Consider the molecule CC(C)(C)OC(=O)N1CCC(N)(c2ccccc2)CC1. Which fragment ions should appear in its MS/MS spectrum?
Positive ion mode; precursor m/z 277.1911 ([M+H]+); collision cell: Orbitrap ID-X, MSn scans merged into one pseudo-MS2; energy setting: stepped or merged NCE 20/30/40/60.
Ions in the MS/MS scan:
204.102 (100, C12H14NO2+), 131.085 (42, C10H11+), 91.054 (39, C7H7+), 117.070 (31, C9H9+), 56.049 (27, C3H6N+), 128.062 (27, C10H8+), 143.085 (22, C11H11+), 100.039 (18, C4H6NO2+), 115.054 (15, C9H7+), 160.112 (12, C11H14N+), 105.033 (9), 57.070 (8, C4H9+), 65.038 (8, C5H5+), 116.062 (6, C9H8+), 102.046 (4, C8H6+), 129.070 (4, C10H9+), 42.034 (3, C2H4N+), 74.023 (3, C2H4NO2+), 95.049 (3), 144.081 (2, C10H10N+)
